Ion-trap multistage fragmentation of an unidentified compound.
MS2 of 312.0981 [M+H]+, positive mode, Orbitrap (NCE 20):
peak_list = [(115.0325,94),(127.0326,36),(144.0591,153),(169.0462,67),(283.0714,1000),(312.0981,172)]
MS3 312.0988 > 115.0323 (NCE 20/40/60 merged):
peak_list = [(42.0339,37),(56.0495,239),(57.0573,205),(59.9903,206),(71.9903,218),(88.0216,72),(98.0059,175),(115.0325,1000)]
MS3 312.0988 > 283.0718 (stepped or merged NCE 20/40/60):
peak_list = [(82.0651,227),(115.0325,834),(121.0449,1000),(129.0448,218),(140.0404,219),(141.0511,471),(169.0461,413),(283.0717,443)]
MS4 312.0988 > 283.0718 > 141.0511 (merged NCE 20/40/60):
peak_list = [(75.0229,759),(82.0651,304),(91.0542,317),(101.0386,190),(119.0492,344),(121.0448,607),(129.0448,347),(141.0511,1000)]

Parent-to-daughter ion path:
C14H16F2N3OS+ -(C10H9F2NO)-> C4H7N2S+
C14H16F2N3OS+ -(CH3N)-> C13H13F2N2OS+ -(C5H6N2OS)-> C8H7F2+
Q: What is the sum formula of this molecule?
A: C14H15F2N3OS
Q: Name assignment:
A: Etamicastat
Q: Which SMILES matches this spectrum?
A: NCCc1c[nH]c(=S)n1C1COc2c(F)cc(F)cc2C1
